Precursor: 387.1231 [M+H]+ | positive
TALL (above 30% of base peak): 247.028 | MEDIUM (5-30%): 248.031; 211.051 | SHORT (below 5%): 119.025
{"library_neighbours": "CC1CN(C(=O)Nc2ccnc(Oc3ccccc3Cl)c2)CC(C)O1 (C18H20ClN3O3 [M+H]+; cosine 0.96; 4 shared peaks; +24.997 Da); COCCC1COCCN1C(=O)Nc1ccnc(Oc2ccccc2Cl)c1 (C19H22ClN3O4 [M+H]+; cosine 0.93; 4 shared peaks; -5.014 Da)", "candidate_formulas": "C19H19ClN4O3 (+3.3 ppm), C14H19FN6O4S (-3.7 ppm), C14H25ClF2N4S2 (-4.9 ppm), C12H18N8O5S (+9.7 ppm); 148 CHNOPSFCl formulas within 10 ppm", "formula": "C19H19ClN4O3", "smiles": "O=C1CN(C(=O)Nc2ccnc(Oc3ccccc3Cl)c2)CN1CC1CC1", "name": "N-[2-(2-chlorophenoxy)pyridin-4-yl]-3-(cyclopropylmethyl)-4-oxoimidazolidine-1-carboxamide", "instrument": "Bruker timsTOF Pro 2", "collision_energy": "40 eV", "ccs": "199.9"}
